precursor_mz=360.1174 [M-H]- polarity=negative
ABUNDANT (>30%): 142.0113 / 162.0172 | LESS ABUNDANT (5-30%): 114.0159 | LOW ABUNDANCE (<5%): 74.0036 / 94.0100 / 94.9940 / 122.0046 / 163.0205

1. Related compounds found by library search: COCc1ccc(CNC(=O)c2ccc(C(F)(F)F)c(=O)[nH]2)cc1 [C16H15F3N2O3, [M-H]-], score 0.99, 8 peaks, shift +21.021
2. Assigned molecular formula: C15H18F3N3O4
3. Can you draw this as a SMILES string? CNC(=O)C1(COC)CCCN1C(=O)c1ccc(C(F)(F)F)c(=O)[nH]1
4. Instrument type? Bruker timsTOF Pro 2
5. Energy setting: 40 eV
6. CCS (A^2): 174.2
